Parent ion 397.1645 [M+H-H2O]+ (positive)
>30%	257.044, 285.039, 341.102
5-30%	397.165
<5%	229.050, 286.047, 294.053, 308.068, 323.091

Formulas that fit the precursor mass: C23H26O7 (-0.2 ppm), C24H25ClF2N2 (+0.9 ppm), C15H30N2O9S (+1.4 ppm), C15H29F2N4O3PS (+2.9 ppm), C16H31FN2O5S2 (+4.7 ppm); 71 CHNOPSFCl formulas within 5 ppm. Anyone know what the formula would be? C23H26O7. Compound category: Organoheterocyclic compounds / Benzopyrans. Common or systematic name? Garcinone C. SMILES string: CC(C)=CCc1c(O)cc2oc3cc(O)c(O)c(CCC(C)(C)O)c3c(=O)c2c1O. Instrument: Orbitrap ID-X. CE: stepped or merged NCE 20/30/60.
